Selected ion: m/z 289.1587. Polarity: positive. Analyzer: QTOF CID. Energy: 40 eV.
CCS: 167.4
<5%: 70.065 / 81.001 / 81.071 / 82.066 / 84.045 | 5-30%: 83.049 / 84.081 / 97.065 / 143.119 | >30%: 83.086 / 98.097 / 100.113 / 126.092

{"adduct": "[M+H]+", "neutral_mass": "288.1508", "precursor_ion": "C13H25N2O3S+", "fragments": "143.119 C7H15N2O+, 126.092 C7H12NO+, 100.113 C6H14N+, 98.097 C6H12N+, 83.086 C6H11+", "formula": "C13H24N2O3S", "rdbe": "3", "groups": "urea, pyrrolidine", "smiles": "CCC1CCN(C(=O)NCC2(CS(C)(=O)=O)CC2)C1"}
